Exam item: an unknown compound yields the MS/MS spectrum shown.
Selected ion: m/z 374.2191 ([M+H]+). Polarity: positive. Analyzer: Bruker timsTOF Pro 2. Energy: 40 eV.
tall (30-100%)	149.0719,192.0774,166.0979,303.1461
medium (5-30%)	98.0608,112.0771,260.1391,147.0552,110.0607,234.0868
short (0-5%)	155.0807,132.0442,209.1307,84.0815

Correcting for [M+H]+, the parent compound comes out at 374.2191 - 1.0073 = 373.2118 Da.
How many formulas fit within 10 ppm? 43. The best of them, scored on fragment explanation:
C19H27N5O3 +1.2 ppm, 100%
C16H28FN5O4 -1.9 ppm, 91%
C14H28ClN9O +3.5 ppm, 96%
C13H28N9O2P +3.9 ppm, 100%
C17H26F3N5O +7.7 ppm, 99%
Fragment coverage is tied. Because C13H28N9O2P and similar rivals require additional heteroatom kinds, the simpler C19H27N5O3 is chosen (+1.2 ppm; RDBE 9).
Major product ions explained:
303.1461 C15H19N4O3+, loss of pyrrolidine (C4H9N)
260.1391 C14H18N3O2+, loss of C5H10N2O
192.0774 C9H10N3O2+, loss of C10H18N2O
166.0979 C8H12N3O+, loss of C11H16N2O2
149.0719 C8H9N2O+, loss of C11H19N3O2
112.0771 C6H10NO+, loss of C13H18N4O2
98.0608 C5H8NO+, loss of C14H20N4O2
Fragment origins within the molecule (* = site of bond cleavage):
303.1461 *C(=O)N1CCC(C(=O)N2CCCC2c2ccc(O)nn2)CC1
260.1391 *CCC(CC*)C(=O)N1CCCC1c1ccc(O)nn1
192.0774 *C(=O)N1CCCC1c1ccc(O)nn1
166.0979 *N1CCCC1c1ccc(O)nn1
With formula C19H27N5O3, the structure that explains the spectrum is O=C(N1CCCC1)N1CCC(C(=O)N2CCCC2c2ccc(O)nn2)CC1.
